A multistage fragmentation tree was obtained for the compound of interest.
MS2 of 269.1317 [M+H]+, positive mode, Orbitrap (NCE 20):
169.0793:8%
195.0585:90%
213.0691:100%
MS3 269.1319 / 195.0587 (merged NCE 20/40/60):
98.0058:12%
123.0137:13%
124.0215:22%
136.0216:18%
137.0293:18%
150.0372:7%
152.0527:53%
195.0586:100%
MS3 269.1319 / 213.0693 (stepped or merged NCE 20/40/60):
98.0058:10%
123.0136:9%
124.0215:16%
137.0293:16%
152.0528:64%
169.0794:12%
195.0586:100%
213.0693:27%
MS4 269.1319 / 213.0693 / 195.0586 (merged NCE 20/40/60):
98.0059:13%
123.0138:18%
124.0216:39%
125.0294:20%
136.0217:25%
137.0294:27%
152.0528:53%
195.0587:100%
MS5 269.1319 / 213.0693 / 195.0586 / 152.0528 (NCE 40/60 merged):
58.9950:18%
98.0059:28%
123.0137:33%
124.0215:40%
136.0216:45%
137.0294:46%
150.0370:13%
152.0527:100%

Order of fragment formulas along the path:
C13H21N2O2S+, minus C4H10O gives C9H11N2OS+
C13H21N2O2S+, minus C4H8 gives C9H13N2O2S+, minus H2O gives C9H11N2OS+, minus CHNO gives C8H10NS+
Which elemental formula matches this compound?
C13H20N2O2S
Structure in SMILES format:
CC(C)(C)OC(=O)N1CCC(c2nccs2)CC1
